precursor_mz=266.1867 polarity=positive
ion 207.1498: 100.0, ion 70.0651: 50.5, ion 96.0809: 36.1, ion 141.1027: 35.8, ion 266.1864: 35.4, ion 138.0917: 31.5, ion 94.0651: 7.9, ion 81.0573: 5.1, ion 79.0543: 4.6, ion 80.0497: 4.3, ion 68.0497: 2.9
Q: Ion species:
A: [M+H]+
Q: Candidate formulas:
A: C14H23N3O2 (+1.5 ppm), C9H24ClN7 (+4.7 ppm), C12H28NO3P (-4.7 ppm); 7 CHNOPSFCl formulas within 10 ppm
Q: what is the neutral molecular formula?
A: C14H23N3O2
Q: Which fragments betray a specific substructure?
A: 70.0651 = pyrrolinium (proline/pyrrolidine immonium)
Q: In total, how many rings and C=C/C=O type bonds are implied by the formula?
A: 5
Q: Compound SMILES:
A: CNC(=O)C1CCCN1Cc1ncc(C(C)(C)C)o1
Q: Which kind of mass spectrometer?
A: Bruker timsTOF Pro 2
Q: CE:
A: 20/40/60 eV combined
Q: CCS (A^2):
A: 166.5
